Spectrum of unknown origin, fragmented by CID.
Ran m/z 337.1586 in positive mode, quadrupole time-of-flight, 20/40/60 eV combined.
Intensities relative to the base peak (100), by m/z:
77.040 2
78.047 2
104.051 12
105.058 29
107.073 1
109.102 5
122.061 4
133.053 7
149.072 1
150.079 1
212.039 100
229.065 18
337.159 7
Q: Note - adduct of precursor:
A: [M+H]+
Q: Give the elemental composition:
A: C17H24N2O3S
Q: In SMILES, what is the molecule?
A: Cc1ccc(C(=O)NC2CC23CCCCC3)cc1NS(C)(=O)=O
